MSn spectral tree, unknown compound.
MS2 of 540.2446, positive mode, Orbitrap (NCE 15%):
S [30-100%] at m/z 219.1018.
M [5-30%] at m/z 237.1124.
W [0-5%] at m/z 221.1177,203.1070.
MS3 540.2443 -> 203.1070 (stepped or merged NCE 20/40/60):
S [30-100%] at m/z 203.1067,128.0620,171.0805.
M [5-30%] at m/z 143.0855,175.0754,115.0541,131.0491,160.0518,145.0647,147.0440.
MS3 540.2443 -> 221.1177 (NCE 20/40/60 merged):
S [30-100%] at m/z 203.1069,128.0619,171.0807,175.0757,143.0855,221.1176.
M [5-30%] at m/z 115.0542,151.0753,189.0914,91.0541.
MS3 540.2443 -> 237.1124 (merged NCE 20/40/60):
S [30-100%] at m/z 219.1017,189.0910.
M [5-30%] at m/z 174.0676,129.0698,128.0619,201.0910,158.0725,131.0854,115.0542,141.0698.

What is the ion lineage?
C26H38NO11+ -(C13H23NO9)-> C13H15O2+
C26H38NO11+ -(C13H21NO8)-> C13H17O3+
C26H38NO11+ -(C13H21NO7)-> C13H17O4+
{"adduct": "[M+NH4]+", "formula": "C26H34O11", "smiles": "COc1cc(C2c3cc(O)c(OC)cc3CC(CO)C2COC2OC(CO)C(O)C(O)C2O)ccc1O", "name": "Isolariciresinol 9'-O-glucoside", "reported_from": "Sedum sarmentosum, Eucalyptus globulus and 2 more"}
